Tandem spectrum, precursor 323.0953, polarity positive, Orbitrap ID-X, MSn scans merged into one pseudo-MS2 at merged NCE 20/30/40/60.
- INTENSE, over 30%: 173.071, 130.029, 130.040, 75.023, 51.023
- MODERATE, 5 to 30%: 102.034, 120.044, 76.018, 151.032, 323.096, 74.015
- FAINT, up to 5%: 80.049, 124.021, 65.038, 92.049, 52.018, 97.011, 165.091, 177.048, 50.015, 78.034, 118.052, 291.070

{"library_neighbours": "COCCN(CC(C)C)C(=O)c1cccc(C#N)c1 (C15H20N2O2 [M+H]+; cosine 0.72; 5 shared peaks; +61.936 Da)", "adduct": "[M+H-H2O]+", "formula": "C19H17ClN2O2", "fragments": "130.029 C8H4NO+, 120.044 C7H6NO+, 102.034 C7H4N+, 75.023 C6H3+, 74.015 C6H2+"}
